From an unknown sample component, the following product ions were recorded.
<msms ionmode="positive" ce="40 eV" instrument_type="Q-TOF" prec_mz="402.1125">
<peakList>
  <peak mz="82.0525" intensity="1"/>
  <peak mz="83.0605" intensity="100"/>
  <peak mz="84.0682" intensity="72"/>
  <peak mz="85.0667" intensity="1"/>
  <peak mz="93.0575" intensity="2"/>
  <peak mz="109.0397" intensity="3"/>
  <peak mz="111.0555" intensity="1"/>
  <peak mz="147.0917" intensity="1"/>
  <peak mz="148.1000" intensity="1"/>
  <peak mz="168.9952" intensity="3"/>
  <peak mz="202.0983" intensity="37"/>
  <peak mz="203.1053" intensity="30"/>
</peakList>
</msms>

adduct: [M+H]+
neutral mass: 401.1045
precursor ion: C19H20N3O5S+
fragments: 202.0983 C11H12N3O+, 109.0397 C5H5N2O+, 84.0682 C4H8N2+, 83.0605 C4H7N2+
formula: C19H19N3O5S
rdbe: 12
groups: ester; methoxy; aniline nitrogen; sulfonamide; benzene ring; pyrazole
smiles: O=c1c(NS(=O)(=O)c2cccc(C(=O)OC)c2)c(C)n(C)n1-c1ccccc1
name: methyl 3-[(1,5-dimethyl-3-oxo-2-phenyl-2,3-dihydro-1H-pyrazol-4-yl)sulfamoyl]benzoate
